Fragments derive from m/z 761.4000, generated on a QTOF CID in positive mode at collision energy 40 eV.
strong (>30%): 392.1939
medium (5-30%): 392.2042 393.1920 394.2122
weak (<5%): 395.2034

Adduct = [2M+Na]+
Neutral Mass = 369.2052
Formula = C21H27N3O3
